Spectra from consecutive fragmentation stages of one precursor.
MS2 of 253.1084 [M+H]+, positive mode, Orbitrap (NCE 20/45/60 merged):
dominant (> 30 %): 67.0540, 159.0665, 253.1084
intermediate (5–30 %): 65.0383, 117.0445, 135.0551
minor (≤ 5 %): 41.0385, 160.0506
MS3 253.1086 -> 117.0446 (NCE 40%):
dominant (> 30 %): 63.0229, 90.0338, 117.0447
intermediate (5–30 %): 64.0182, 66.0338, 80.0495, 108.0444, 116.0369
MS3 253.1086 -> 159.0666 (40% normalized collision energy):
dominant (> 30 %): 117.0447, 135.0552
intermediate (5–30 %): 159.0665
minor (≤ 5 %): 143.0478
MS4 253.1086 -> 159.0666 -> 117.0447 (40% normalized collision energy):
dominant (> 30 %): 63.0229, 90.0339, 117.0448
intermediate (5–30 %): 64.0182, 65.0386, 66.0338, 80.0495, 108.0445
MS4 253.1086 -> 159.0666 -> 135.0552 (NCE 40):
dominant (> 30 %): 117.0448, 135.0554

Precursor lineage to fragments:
C14H13N4O+ -(C7H8N2O)-> C7H5N2+
C14H13N4O+ -(C6H6O)-> C8H7N4+ -(CH2N2)-> C7H5N2+
FORMULA: C14H12N4O
SMILES: C1=CCC(c2nc(-c3nccc4[nH]ccc34)no2)C1
